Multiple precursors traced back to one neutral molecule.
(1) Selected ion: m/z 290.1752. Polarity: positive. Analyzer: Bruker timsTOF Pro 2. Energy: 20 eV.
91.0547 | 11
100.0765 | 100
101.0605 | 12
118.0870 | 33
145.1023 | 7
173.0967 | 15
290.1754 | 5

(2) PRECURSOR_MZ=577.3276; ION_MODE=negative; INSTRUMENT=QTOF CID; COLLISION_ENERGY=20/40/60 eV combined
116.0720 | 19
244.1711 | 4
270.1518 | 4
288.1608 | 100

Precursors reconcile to 289.1679 from 290.1752 as [M+H]+; 289.1674 from 577.3276 as [2M-H]-.
{"formula": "C17H23NO3", "fragments": "from the [M+H]+ precursor, 173.0967 C12H13O+; 118.0870 C5H12NO2+; 101.0605 C5H9O2+; 100.0765 C5H10NO+; 91.0547 C7H7+", "smiles": "CC(CCC(=O)O)NC(=O)CC1CC(c2ccccc2)C1"}
